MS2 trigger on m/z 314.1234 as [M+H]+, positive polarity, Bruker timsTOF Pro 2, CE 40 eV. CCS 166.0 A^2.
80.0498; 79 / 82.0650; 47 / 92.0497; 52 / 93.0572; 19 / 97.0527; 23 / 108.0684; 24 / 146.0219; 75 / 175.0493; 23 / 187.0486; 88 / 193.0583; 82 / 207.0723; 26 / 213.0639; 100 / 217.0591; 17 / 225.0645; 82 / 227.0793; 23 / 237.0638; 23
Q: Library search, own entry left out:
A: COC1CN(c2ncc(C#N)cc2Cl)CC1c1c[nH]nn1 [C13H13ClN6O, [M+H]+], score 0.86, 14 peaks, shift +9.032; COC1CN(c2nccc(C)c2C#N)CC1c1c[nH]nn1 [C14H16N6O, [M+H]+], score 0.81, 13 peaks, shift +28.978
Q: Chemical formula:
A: C13H14F3N5O
Q: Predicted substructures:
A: methoxy, pyridine, pyrrolidine, trifluoromethyl
Q: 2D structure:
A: COC1CN(c2cccc(C(F)(F)F)n2)CC1c1c[nH]nn1
Q: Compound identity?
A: 2-[(3S,4S)-3-methoxy-4-(1H-1,2,3-triazol-4-yl)pyrrolidin-1-yl]-6-(trifluoromethyl)pyridine
